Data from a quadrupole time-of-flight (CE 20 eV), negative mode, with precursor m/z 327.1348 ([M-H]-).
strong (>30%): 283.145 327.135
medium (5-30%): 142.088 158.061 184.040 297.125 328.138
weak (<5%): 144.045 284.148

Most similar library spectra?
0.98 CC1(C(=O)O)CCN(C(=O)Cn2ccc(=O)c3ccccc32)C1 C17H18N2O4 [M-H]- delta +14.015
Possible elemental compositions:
C18H20N2O4 (-0.7 ppm), C9H19F3N8S (+4.7 ppm), C14H24N4OS2 (+8.9 ppm); 51 CHNOPSFCl formulas within 10 ppm
Best-fit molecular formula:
C18H20N2O4
Putative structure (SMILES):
C1C(C)C(C)(C(=O)O)CN1C(=O)Cn1ccc(=O)c2ccccc21
